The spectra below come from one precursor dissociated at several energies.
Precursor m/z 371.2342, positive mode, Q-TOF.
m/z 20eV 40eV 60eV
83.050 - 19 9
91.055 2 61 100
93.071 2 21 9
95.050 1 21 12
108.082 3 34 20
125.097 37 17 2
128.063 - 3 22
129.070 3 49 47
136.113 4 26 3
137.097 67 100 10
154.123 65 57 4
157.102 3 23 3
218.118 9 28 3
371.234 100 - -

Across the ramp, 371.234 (C22H31N2O3+) is the base peak at the low end and 91.055 (C7H7+) at the high end.
1. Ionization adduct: [M+H]+
2. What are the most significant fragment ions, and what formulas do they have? 218.118 C13H16NO2+, 157.102 C12H13+, 154.123 C9H16NO+, 137.097 C9H13O+, 136.113 C9H14N+, 129.070 C10H9+, 128.063 C10H8+, 125.097 C8H13O+
3. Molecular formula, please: C22H30N2O3
4. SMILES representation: C1(C2CC2)N(C(=O)NCC2(c3ccccc3)CCOCC2)CC12CCCO2
